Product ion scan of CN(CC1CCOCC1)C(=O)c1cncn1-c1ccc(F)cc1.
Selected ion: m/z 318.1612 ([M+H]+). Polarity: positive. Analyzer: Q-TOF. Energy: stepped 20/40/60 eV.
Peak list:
# Peak m/z	RelativeIntensity	annotation
318.1621	100	C17H21FN3O2+
189.0471	66	C10H6FN2O+
134.0404	19
161.0521	4	C9H6FN2+
163.0672	4	C9H8FN2+
